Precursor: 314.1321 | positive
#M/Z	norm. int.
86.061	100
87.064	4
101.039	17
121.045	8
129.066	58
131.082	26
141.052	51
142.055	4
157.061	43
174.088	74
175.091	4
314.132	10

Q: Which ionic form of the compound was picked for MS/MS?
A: [M+H]+
Q: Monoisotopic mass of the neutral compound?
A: 313.1238
Q: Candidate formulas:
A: C14H17F2N3O3 (+3.3 ppm), C17H16FN3O2 (+6.9 ppm), C14H20ClF4N (+8.9 ppm); 36 CHNOPSFCl formulas within 10 ppm
Q: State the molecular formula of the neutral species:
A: C14H17F2N3O3
Q: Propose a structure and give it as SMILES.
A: CC(NC(=O)N1CCOC(C(N)=O)C1)c1cccc(F)c1F
Q: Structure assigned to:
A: N4-[1-(2,3-difluorophenyl)ethyl]morpholine-2,4-dicarboxamide
Q: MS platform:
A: Bruker timsTOF Pro 2
Q: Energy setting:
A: 20/40/60 eV combined
